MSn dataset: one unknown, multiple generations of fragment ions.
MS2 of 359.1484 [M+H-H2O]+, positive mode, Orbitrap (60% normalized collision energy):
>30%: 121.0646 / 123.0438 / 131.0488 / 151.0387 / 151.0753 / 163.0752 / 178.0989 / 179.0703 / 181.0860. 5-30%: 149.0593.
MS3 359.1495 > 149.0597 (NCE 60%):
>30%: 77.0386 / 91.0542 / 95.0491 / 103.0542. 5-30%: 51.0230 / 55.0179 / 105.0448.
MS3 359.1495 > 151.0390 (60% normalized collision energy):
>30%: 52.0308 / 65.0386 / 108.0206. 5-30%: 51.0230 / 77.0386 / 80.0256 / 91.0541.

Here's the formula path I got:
C20H23O6+ -(C11H14O4)-> C9H9O2+
C20H23O6+ -(C12H16O3)-> C8H7O3+
Formula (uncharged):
C20H24O7
Classification:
Benzene and substituted derivatives / Benzoic acids and derivatives
Please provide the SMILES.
COc1cc(C(=O)O)ccc1OC(C)Cc1cc(OC)c(OC)c(OC)c1
